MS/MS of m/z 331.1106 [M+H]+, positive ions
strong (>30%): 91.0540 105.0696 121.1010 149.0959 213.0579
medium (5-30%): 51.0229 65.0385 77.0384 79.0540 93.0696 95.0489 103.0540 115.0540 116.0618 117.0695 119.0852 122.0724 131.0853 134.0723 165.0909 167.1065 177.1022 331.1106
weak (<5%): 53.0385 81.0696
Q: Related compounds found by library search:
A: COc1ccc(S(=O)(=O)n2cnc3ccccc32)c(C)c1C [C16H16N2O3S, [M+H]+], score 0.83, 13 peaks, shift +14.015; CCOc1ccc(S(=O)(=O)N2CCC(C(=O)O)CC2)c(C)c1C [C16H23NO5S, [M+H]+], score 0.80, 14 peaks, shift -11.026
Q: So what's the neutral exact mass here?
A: 330.1038
Q: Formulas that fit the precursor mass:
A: C17H18N2O3S (-1.5 ppm), C10H21ClFN4O3P (+2.8 ppm), C17H15F5O (-3.0 ppm), C13H21ClF2O5 (-3.7 ppm), C12H21F3N2OS2 (-4.3 ppm); 38 CHNOPSFCl formulas within 5 ppm
Q: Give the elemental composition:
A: C17H18N2O3S
Q: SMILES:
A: COc1c(C)cc(S(=O)(=O)n2cnc3ccccc32)c(C)c1C
Q: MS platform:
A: Orbitrap ID-X, MSn scans merged into one pseudo-MS2
Q: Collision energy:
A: merged NCE 20/30/40/60
